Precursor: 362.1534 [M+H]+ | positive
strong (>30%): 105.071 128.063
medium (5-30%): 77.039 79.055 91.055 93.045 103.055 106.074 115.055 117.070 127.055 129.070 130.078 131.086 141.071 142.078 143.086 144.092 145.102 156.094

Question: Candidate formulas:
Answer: C18H23N3O3S (+0.3 ppm), C15H21F6NO2 (-4.2 ppm), C16H28NO4PS (-4.3 ppm); 74 CHNOPSFCl formulas within 10 ppm
Question: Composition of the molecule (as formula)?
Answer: C18H23N3O3S
Question: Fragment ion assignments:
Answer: 143.086 C11H11+, 141.071 C11H9+, 129.070 C10H9+, 128.063 C10H8+, 105.071 C8H9+
Question: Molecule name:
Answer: 2-({[4-(2-methylphenyl)oxan-4-yl]methyl}amino)pyridine-3-sulfonamide
Question: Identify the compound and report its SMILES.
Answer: Cc1ccccc1C1(CNc2ncccc2S(N)(=O)=O)CCOCC1
Question: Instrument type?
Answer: Bruker timsTOF Pro 2
Question: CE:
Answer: 60 eV
Question: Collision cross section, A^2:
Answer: 180.0
